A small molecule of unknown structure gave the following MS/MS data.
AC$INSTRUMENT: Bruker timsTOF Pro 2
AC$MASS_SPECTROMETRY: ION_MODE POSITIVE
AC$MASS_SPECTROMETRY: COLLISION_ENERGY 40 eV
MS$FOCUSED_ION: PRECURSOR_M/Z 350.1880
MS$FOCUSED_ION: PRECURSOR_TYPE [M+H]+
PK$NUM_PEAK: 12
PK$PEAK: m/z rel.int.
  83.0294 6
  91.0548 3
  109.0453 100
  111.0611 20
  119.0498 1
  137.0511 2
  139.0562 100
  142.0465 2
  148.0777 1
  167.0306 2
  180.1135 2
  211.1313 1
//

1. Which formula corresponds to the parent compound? C18H24FN3O3
2. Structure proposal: COCCn1cc(C2OCCC2NCc2cc(F)ccc2OC)cn1
3. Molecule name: (2R,3S)-N-[(5-fluoro-2-methoxyphenyl)methyl]-2-[1-(2-methoxyethyl)-1H-pyrazol-4-yl]oxolan-3-amine
